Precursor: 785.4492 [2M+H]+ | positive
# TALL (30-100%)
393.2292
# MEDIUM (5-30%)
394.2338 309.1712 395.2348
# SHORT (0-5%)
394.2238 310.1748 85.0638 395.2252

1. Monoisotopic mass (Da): 392.2212
2. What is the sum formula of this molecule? C23H28N4O2
3. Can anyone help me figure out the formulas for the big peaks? 393.2292 C23H29N4O2+; 309.1712 C18H21N4O+
4. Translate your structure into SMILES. CC1CN(c2nnc(-c3cccc4ccccc34)n2CC2CCCO2)CC(C)O1
5. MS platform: Bruker timsTOF Pro 2
6. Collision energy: 60 eV
7. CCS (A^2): 288.9
